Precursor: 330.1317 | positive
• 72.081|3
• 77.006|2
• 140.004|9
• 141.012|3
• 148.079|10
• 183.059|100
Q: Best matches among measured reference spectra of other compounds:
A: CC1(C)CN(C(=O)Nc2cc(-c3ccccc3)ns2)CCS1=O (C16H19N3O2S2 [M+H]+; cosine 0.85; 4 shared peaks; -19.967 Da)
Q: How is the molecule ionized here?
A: [M+H]+
Q: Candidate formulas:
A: C11H24FN3O3S2 (+0.3 ppm), C11H24NO8P (+1.4 ppm), C14H23N3O2S2 (+3.8 ppm), C16H21F2NO2S (-5.1 ppm), C12H14F3N7O (+9.8 ppm); 51 CHNOPSFCl formulas within 10 ppm
Q: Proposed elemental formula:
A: C14H23N3O2S2
Q: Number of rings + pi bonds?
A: 5
Q: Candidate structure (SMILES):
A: CC(C)Cc1cnc(NC(=O)N2CCS(=O)C(C)(C)C2)s1
Q: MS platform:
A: Bruker timsTOF Pro 2
Q: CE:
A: 40 eV
Q: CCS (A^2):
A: 178.9
